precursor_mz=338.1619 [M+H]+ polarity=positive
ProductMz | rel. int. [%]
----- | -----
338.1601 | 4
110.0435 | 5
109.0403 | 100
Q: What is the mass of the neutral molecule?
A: 337.1539
Q: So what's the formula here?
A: C18H19N5O2
Q: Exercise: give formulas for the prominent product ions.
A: 109.0403 C5H5N2O+
Q: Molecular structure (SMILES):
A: C1CC(NC(=O)c2cnn(C)c2)CCN1C(=O)c1ccc(C#N)cc1
Q: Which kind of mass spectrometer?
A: Bruker timsTOF Pro 2
Q: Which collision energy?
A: 20 eV
Q: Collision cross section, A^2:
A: 186.2
